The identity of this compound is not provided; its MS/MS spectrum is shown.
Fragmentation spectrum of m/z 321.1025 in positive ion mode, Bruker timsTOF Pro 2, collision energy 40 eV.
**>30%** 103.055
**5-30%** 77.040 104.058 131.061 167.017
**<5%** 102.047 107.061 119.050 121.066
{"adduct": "[M+H]+", "diagnostic_ions": "77.040 = phenyl", "formula": "C14H16N4O3S", "rdbe": "9", "groups": "alcohol; sulfonamide; benzene ring", "smiles": "C=Cc1ccc(S(=O)(=O)N2CC(n3cc(CO)nn3)C2)cc1"}
